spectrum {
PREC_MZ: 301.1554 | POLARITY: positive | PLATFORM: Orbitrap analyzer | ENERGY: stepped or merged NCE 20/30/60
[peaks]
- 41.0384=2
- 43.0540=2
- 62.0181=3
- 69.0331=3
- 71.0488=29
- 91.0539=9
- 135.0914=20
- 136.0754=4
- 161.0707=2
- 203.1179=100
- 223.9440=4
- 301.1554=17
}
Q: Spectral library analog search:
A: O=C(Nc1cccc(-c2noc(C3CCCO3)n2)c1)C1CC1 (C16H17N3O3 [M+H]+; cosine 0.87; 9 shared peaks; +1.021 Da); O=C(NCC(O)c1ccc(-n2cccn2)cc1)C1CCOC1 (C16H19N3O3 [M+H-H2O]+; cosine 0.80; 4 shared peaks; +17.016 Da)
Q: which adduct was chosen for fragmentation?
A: [M+H]+
Q: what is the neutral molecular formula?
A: C17H20N2O3
Q: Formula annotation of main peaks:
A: 203.1179 C12H15N2O+, 135.0914 C8H11N2+, 91.0539 C7H7+, 71.0488 C4H7O+
Q: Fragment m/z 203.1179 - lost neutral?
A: C5H6O2
Q: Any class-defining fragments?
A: 91.0539 = benzyl/tropylium
Q: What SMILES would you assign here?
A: O=C(Nc1ccc2c(c1)N(C(=O)C1CCCO1)CC2)C1CC1
